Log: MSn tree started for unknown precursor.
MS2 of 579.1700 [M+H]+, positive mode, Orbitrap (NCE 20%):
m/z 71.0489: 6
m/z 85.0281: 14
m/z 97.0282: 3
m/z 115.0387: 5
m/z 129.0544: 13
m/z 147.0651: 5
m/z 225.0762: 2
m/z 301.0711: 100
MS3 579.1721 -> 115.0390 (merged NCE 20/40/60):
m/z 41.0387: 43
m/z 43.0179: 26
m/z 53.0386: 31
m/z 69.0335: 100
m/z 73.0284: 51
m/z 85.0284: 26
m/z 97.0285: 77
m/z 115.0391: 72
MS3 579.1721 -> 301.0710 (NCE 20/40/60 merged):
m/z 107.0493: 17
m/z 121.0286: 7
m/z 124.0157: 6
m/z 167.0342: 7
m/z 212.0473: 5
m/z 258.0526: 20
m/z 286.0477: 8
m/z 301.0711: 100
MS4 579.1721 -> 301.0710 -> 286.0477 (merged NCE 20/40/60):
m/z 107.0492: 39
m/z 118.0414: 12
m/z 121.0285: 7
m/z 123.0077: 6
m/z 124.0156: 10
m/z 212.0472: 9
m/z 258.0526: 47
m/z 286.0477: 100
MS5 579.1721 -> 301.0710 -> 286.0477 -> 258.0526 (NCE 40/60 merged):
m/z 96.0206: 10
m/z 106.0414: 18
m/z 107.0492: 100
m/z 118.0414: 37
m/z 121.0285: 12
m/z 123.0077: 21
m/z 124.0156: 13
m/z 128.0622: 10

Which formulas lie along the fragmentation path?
C27H31O14+ -(C22H24O11)-> C5H7O3+
C27H31O14+ -(C11H18O8)-> C16H13O6+ -(CH3)-> C15H10O6+ -(CO)-> C14H10O5+
Deduce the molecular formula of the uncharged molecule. C27H30O14
Compound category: Phenylpropanoids and polyketides > Flavonoids > Flavonoid glycosides
Proposed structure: c12c(O)cc(OC)cc1oc(-c1ccc(O)cc1)c(OC1OC(CO)C(O)C1OC1OC(C)C(O)C(O)C1O)c2=O
